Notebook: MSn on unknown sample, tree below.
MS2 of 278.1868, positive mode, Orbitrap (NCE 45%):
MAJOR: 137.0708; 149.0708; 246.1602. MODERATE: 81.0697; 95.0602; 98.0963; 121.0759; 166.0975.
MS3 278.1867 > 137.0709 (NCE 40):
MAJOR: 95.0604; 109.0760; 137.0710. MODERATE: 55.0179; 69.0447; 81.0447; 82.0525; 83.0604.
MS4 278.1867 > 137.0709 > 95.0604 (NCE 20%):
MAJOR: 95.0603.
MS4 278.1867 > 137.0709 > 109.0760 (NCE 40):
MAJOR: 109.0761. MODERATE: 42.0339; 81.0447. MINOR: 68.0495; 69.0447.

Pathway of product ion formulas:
C15H24N3O2+ -(C8H15NO)-> C7H9N2O+ -(C2H2O)-> C5H7N2+
C15H24N3O2+ -(C8H15NO)-> C7H9N2O+ -(CO)-> C6H9N2+
Precursor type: [M+H]+. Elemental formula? C15H23N3O2. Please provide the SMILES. COC1(CNC(=O)C2CCc3nccn3C2)CCCC1.
